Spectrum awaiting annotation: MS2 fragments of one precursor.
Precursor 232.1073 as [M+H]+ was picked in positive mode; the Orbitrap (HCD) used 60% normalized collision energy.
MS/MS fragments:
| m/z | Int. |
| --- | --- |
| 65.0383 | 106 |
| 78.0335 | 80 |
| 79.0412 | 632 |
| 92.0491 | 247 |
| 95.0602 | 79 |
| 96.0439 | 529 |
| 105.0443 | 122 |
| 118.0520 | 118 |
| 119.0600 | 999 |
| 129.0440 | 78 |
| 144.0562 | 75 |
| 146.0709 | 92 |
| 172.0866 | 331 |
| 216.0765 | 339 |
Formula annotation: C12H13N3O2. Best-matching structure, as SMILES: CC(C)c1cc(C(=O)O)nn1-c1ccncc1.
